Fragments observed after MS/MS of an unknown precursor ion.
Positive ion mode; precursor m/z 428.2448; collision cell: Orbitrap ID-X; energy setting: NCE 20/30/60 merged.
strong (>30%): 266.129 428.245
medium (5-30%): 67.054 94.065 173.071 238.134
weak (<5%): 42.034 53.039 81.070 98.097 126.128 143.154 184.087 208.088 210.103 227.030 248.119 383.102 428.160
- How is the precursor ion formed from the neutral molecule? [M+H]+
- Best-fit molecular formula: C26H29N5O
- Give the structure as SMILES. O=C(C1CCCN(c2ccc(-c3ccccc3)nn2)C1)N1CCN(c2ccccc2)CC1
